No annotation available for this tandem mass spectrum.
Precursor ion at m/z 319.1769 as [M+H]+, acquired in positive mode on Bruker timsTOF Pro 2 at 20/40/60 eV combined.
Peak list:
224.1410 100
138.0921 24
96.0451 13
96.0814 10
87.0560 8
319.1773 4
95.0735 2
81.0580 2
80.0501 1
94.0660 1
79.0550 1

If [M+H]+ is correct, the neutral compound is 319.1769 - 1.0073 = 318.1696 Da.
Q: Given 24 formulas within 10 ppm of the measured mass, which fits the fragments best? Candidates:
C9H22N10OS -0.8 ppm, 100%
C16H22N4O3 +1.4 ppm, 100%
C13H23FN4O4 -2.2 ppm, 100%
Fragment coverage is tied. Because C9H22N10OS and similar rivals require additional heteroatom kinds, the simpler C16H22N4O3 is chosen (+1.4 ppm; RDBE 8).
So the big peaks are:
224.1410 C11H18N3O2+, loss of C5H5NO
138.0921 C8H12NO+, loss of C8H11N3O2
96.0814 C6H10N+, loss of C10H13N3O3
96.0451 C5H6NO+, loss of C11H17N3O2
87.0560 C3H7N2O+, loss of C13H16N2O2
Substructures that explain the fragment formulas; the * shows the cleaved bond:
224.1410 *CCNC(=O)NC(C)Cc1c(C)noc1C
138.0921 *C(C)Cc1c(C)noc1C
96.0451 *c1c(C)noc1C
Identified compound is 3-[1-(3,5-dimethyl-1,2-oxazol-4-yl)propan-2-yl]-1-[2-(pyridin-3-yloxy)ethyl]urea; C16H22N4O3; Cc1noc(C)c1CC(C)NC(=O)NCCOc1cccnc1
